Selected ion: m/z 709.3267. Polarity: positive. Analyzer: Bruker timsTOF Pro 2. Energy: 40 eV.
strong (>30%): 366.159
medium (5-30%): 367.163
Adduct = [2M+Na]+
Formula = C19H22FN3O2
